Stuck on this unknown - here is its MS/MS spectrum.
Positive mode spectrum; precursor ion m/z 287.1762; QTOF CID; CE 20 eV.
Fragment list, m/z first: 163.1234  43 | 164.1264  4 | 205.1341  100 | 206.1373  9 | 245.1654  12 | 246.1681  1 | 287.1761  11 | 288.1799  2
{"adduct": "[M+H]+", "formula": "C17H22N2O2", "groups": "amide; benzene ring", "smiles": "CC(=O)N1CC(C)CN(C(=O)C2CCC2)c2ccccc21"}
